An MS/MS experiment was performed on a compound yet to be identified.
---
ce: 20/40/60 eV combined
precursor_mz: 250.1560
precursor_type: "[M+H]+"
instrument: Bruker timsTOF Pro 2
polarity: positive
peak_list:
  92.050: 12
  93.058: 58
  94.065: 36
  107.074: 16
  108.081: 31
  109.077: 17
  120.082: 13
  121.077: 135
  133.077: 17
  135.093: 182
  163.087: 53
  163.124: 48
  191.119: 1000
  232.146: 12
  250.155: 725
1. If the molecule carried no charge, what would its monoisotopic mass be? 249.1477
2. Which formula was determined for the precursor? C13H20N3O2+
3. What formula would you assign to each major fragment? 191.119 C11H15N2O+, 163.087 C9H11N2O+, 135.093 C8H11N2+, 121.077 C7H9N2+, 93.058 C6H7N+
4. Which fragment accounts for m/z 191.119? C11H15N2O+
5. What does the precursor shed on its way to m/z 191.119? C2H5NO
6. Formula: C13H19N3O2
7. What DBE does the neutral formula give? 6
8. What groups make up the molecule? amide, alcohol, aniline nitrogen, pyridine, piperidine
9. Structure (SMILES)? Cc1cc(N2CCCC(O)(CC(N)=O)C2)ccn1
10. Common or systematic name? 2-[3-hydroxy-1-(2-methylpyridin-4-yl)piperidin-3-yl]acetamide
